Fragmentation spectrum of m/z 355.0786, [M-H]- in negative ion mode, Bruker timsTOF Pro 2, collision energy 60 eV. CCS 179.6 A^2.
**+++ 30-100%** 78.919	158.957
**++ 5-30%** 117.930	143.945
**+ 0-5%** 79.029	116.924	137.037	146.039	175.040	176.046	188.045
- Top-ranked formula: C14H21BrN4O2
- Molecular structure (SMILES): Cc1n[nH]c(C(=O)N2CCN(CC(C)C)C(=O)C2C)c1Br
